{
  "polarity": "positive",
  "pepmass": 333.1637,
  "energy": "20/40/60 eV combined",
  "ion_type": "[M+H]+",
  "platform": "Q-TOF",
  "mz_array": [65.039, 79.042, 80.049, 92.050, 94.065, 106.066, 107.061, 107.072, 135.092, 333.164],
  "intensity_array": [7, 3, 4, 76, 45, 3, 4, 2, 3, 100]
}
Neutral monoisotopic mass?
332.1558
Peak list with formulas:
107.061 C6H7N2+, 106.066 C7H8N+, 94.065 C6H8N+, 92.050 C6H6N+, 80.049 C5H6N+
Fragment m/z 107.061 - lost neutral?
C12H18O2S
Elemental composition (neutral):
C18H24N2O2S
From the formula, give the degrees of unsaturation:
8
Identified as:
[2-(4-tert-butylbenzenesulfonyl)ethyl][(pyridin-3-yl)methyl]amine
Translate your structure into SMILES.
CC(C)(C)c1ccc(S(=O)(=O)CCNCc2cccnc2)cc1
